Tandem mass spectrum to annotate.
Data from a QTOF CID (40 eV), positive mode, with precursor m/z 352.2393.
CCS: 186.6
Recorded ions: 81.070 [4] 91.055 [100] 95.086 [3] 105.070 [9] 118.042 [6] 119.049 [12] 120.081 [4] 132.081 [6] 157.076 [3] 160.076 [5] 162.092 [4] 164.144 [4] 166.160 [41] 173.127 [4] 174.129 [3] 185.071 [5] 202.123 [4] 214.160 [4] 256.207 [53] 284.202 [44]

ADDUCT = [M+H]+
FORMULA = C22H29N3O
SMILES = CC1CCN(C(=O)c2ccc(Cn3cccn3)cc2)CC12CCCCC2
